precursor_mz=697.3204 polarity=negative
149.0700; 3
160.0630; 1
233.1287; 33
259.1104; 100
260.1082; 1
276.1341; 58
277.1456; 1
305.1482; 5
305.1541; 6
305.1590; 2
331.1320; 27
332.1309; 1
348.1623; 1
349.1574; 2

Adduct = [2M-H]-
Formula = C17H23N3O5
Fragments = 276.1341 C14H18N3O3-; 259.1104 C14H15N2O3-; 233.1287 C13H17N2O2-; 149.0700 C8H9N2O-
Smiles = NC(=O)NCc1ccc(C(=O)N(CCC(=O)O)CC2CCCO2)cc1
Instrument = Bruker timsTOF Pro 2
Collision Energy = 60 eV
Ccs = 254.9
